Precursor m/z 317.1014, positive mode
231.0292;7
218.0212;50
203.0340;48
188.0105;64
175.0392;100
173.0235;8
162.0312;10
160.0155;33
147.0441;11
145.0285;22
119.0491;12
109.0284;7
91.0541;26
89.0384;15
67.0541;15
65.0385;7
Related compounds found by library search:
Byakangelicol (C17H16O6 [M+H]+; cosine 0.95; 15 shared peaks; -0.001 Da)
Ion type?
[M+H]+
Molecular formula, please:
C17H16O6
Top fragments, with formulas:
218.0212 C11H6O5+; 203.0340 C11H7O4+; 188.0105 C10H4O4+; 175.0392 C10H7O3+; 67.0541 C5H7+
Based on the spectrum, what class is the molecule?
Coumarins and derivatives / Furanocoumarins
Natural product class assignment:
Shikimates and Phenylpropanoids; Coumarins
Enter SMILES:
C=C(C)C(O)COc1c2ccoc2c(OC)c2oc(=O)ccc12
Record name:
Apaensin
Where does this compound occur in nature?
Angelica dahurica
Instrument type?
Orbitrap ID-X
Energy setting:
NCE 60
